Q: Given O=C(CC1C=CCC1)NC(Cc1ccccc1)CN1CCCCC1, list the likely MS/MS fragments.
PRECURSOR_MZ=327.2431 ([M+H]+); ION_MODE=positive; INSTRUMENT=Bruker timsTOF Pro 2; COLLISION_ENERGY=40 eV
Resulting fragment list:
+++ [above 30% of base peak]	117.071 242.155 176.108 134.097
++ [5-30%]	91.055 202.160 67.055 98.097 126.092 115.055
+ [below 5%]	86.097 83.086 84.081 111.104
CCS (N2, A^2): 183.3
